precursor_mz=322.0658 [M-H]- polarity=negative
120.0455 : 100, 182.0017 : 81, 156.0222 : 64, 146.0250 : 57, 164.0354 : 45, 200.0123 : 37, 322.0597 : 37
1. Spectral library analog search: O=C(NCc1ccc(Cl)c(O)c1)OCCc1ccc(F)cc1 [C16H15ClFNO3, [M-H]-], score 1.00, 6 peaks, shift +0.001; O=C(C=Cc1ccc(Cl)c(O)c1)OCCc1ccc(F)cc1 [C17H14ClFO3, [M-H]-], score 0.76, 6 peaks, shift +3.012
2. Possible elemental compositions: C17H13N3O2S (+0.7 ppm), C25H9N (-1.3 ppm), C12H8F3N7O (-3.6 ppm); 35 CHNOPSFCl formulas within 5 ppm
3. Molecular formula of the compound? C17H13N3O2S
4. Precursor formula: C17H12N3O2S-
5. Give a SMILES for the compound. CCOC(=O)c1sc2nccc3c2c1N=CN3c1ccccc1
6. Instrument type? Orbitrap ID-X
7. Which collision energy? NCE 30%
